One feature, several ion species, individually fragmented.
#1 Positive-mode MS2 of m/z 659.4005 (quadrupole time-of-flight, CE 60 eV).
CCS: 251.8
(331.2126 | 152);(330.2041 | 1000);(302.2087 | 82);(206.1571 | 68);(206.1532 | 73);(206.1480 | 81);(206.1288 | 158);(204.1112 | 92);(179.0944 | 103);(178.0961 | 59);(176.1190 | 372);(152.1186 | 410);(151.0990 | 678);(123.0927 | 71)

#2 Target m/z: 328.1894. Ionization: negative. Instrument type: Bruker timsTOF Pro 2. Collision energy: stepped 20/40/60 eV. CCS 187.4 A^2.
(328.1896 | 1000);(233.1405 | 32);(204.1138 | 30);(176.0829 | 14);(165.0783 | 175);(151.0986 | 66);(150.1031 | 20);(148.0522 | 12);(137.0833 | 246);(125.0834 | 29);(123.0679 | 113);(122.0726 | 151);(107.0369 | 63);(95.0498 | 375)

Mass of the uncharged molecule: 329.1966 from 659.4005 as [2M+H]+; 329.1967 from 328.1894 as [M-H]-.
Q: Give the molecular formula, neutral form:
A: C16H23N7O
Q: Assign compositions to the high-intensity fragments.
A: from the [M-H]- precursor, 165.0783 C7H9N4O-, 151.0986 C7H11N4-, 137.0833 C6H9N4-, 123.0679 C5H7N4-, 122.0726 C6H8N3-
Q: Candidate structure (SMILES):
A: CCn1nc(NC(=O)C2Cn3c(C)nnc3CN2C)cc1C1CC1
